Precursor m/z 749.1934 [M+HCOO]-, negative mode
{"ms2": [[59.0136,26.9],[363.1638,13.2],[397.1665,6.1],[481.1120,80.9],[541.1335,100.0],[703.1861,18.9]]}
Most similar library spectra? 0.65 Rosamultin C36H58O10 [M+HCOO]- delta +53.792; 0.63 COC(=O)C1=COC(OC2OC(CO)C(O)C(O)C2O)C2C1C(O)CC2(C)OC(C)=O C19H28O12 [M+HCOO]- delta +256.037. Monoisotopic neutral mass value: 704.1952. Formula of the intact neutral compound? C33H36O17. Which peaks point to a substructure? 59.0136 = acetate or sugar cross-ring ion. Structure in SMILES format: COc1c(C2OCC(OC(C)=O)C(OC(C)=O)C2OC(C)=O)c(O)cc2oc(-c3ccc(OC4OC(CO)C(O)C(O)C4O)cc3)cc(=O)c12. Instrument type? Orbitrap ID-X. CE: 15% (normalized).
